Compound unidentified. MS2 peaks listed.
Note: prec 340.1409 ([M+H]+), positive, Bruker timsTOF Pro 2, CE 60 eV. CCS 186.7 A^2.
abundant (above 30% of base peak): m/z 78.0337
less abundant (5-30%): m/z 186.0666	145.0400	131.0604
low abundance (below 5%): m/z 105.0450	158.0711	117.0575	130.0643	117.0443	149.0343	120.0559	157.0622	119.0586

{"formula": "C17H17N5O3", "smiles": "COC(=O)c1cc(NC(=O)c2cnn(-c3ccccn3)c2C)cn1C"}
